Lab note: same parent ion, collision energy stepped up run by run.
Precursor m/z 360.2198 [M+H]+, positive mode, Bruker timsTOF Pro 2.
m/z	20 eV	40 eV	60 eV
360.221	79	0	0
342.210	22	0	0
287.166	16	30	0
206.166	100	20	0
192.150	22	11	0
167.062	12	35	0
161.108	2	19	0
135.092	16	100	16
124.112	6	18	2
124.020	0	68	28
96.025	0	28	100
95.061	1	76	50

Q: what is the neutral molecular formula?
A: C19H26FN5O
Q: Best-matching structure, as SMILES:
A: CCN1CCCC(CN(C)C(=O)c2ccc(F)cn2)C1c1cnn(C)c1
